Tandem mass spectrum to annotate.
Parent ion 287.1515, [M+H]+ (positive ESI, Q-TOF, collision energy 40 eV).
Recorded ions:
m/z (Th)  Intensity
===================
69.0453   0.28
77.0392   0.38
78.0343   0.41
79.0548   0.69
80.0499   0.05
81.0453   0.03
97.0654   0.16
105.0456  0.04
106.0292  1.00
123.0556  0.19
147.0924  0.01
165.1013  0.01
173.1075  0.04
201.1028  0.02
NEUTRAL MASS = 286.1430
PRECURSOR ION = C15H19N4O2+
FRAGMENTS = 123.0556 C6H7N2O+; 106.0292 C6H4NO+; 97.0654 C6H9O+; 80.0499 C5H6N+; 79.0548 C6H7+; 78.0343 C5H4N+; 77.0392 C6H5+; 69.0453 C3H5N2+
FORMULA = C15H18N4O2
RDBE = 9
GROUPS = amide; alcohol; pyridine; pyrazole
NAME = rac-N-[(1R,2R)-2-hydroxy-4-[(1H-pyrazol-1-yl)methyl]cyclopentyl]pyridine-4-carboxamide
SMILES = n1ccc(C(=O)NC2CC(Cn3cccn3)CC2O)cc1
